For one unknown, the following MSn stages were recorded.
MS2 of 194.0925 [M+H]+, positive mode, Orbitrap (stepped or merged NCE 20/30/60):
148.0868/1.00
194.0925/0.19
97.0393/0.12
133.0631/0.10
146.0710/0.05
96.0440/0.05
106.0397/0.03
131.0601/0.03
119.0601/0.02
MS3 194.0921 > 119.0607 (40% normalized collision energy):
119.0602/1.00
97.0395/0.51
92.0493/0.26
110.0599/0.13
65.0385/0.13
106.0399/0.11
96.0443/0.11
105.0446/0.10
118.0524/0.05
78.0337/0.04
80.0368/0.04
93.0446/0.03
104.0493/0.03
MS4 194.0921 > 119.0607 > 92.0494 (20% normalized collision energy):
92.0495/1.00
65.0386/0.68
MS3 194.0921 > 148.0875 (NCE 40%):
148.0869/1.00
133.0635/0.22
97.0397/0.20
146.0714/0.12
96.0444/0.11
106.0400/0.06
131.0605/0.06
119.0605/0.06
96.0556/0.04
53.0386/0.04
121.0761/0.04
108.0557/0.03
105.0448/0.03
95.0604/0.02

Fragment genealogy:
C9H12N3O2+ -(C2H5NO2)-> C7H7N2+ -(CHN)-> C6H6N+
C9H12N3O2+ -(CH2O2)-> C8H10N3+
FORMULA	C9H11N3O2
SMILES	O=C(O)C1CCCN1c1ncccn1
NAME	1-(pyrimidin-2-yl)pyrrolidine-2-carboxylic acid
